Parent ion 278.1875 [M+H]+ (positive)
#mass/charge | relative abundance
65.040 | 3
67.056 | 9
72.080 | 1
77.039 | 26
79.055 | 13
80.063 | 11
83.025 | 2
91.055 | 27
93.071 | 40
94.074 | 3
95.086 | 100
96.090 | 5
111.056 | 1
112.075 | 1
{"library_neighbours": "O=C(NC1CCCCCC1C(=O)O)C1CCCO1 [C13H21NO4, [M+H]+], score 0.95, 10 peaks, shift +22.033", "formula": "C15H23N3O2", "fragments": "95.086 C7H11+; 93.071 C7H9+; 91.055 C7H7+; 80.063 C6H8+; 79.055 C6H7+; 77.039 C6H5+; 67.056 C5H7+", "smiles": "Cc1noc(C2CN(CC3=CCCCC3)CC(C)O2)n1", "instrument": "Bruker timsTOF Pro 2", "collision_energy": "60 eV"}
